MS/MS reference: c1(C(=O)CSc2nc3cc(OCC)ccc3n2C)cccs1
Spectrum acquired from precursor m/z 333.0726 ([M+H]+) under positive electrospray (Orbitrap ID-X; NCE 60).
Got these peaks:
97.010 9 C5H5S+
135.055 11
147.055 18 C8H7N2O+
179.028 57 C8H7N2OS+
180.035 100 C8H8N2OS+
193.043 3 C9H9N2OS+
207.059 3 C10H11N2OS+
208.067 39 C10H12N2OS+
